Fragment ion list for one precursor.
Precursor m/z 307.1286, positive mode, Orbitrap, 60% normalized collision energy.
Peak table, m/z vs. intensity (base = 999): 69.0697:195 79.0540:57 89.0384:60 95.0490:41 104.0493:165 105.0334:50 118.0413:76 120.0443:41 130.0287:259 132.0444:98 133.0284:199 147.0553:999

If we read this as [M+H]+, the neutral should be 307.1286 - 1.0073 = 306.1213 Da.
Filtering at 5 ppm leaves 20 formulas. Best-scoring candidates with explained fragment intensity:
C13H20F2N2O2S -0.1 ppm, 31%
C15H18N2O5 -0.8 ppm, 100%
C9H19N6O4P +2.6 ppm, 31%
C16H19FN2OS +3.6 ppm, 91%
Evidence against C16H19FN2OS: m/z 133.0284 is matched only by C8H5O2+ from C15H18N2O5.
Formula C15H18N2O5 matches the most product ion signal (-0.8 ppm, 8 rings plus double bonds).
Breaking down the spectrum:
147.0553 C8H7N2O+, loss of C7H12O4
133.0284 C8H5O2+, loss of C7H14N2O3
132.0444 C8H6NO+, loss of C7H13NO4
130.0287 C8H4NO+, loss of C7H15NO4
104.0493 C7H6N+, loss of C8H13NO5
89.0384 C7H5+, loss of C8H14N2O5
69.0697 C5H9+, loss of C10H10N2O5
Answer: IDE1; C15H18N2O5; O=C(O)CCCCCC(=O)NN=Cc1ccccc1C(=O)O
Compound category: Benzenoids > Benzene and substituted derivatives > Benzoic acids and derivatives
